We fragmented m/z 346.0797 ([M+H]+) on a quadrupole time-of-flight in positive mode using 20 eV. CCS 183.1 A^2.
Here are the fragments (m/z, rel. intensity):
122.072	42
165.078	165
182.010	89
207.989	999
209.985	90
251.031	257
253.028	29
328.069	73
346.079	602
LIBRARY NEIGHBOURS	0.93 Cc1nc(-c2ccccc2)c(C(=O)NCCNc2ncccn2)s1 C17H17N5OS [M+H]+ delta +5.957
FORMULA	C15H15N5OS2
SMILES	Cc1nc(-c2ccsc2)sc1C(=O)NCCNc1ncccn1
NAME	4-methyl-N-{2-[(pyrimidin-2-yl)amino]ethyl}-2-(thiophen-3-yl)-1,3-thiazole-5-carboxamide
